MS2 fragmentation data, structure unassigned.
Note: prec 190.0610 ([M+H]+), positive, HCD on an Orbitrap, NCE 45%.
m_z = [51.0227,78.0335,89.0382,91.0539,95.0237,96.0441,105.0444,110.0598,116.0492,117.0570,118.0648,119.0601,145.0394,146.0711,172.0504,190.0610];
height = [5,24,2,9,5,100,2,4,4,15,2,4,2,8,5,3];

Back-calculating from [M+H]+, 190.0610 - 1.0073 yields a neutral mass of 189.0537 Da.
Against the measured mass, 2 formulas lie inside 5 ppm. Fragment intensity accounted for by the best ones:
C9H7N3O2 -0.5 ppm, 100%
C6H11ClF3N +2.7 ppm, 0%
A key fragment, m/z 146.0711, matches C8H8N3+ derived from C9H7N3O2 and has no counterpart in C6H11ClF3N.
Highest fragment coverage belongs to C9H7N3O2, which deviates by -0.5 ppm and has RDBE 8.
How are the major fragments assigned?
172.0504 C9H6N3O+, loss of water (H2O)
146.0711 C8H8N3+, loss of carbon dioxide (CO2)
95.0237 C4H3N2O+, loss of C5H5NO
78.0335 C5H4N+, loss of C4H4N2O2
These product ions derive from O=C(O)c1cnn(-c2ccccn2)c1, molecular formula C9H7N3O2.
